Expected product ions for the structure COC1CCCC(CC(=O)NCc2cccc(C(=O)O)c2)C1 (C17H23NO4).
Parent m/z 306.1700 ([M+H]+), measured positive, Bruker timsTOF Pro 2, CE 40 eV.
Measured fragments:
Peak m/z & norm. int. \\
77.039 & 3 \\
79.054 & 6 \\
81.070 & 15 \\
91.055 & 3 \\
95.086 & 25 \\
97.102 & 3 \\
105.071 & 2 \\
107.050 & 3 \\
119.050 & 9 \\
123.081 & 2 \\
135.045 & 100 \\
CCS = 175.9
